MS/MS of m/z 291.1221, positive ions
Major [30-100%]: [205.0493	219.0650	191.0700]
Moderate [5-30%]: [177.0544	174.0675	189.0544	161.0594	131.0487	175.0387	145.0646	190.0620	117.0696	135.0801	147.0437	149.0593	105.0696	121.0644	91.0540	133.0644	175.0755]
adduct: [M+H]+
neutral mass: 290.1154
formula: C16H18O5
class: Phenylpropanoids and polyketides > Coumarins and derivatives
smiles: C=C(C)C(O)Cc1c(OC)cc2oc(=O)ccc2c1OC
name: (-)-Toddanol
instrument: Orbitrap ID-X
collision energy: 60% (normalized)
